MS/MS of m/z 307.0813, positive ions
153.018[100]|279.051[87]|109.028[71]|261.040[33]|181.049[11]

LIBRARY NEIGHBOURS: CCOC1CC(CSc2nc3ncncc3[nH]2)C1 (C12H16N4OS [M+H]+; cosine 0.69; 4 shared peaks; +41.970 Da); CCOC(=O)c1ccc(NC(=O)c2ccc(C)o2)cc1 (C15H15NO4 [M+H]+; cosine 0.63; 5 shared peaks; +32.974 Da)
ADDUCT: [M+H]+
FORMULA: C15H14O7
FRAGMENTS: 279.051 C13H11O7+, 153.018 C7H5O4+, 109.028 C6H5O2+
RDBE: 9
GROUPS: ester; ketone; phenol; benzene ring; furan
SMILES: c1(C(=O)OCC)ccc(CC(=O)c2ccc(O)c(O)c2O)o1
INSTRUMENT: Orbitrap ID-X
COLLISION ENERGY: NCE 15%
